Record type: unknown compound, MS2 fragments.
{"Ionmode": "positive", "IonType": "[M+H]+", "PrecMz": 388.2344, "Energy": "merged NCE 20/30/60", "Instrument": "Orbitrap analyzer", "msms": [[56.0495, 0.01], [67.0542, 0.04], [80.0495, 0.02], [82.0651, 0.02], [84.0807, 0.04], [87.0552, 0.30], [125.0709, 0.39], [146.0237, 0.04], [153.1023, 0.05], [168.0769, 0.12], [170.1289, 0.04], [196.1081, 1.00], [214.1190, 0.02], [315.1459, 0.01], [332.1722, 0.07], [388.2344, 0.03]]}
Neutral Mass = 387.2270
Fragments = 332.1722 C16H22N5O3+, 196.1081 C9H14N3O2+, 170.1289 C8H16N3O+, 168.0769 C7H10N3O2+, 153.1023 C8H13N2O+, 146.0237 C8H4NO2+, 125.0709 C6H9N2O+, 87.0552 C3H7N2O+
Diagnostic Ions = 84.0807 = tetrahydropyridinium (piperidine type)
Formula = C20H29N5O3
Smiles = CC(C)(C)NC(=O)c1cccc(NC(=O)N2CCC(N3CCNC3=O)CC2)c1
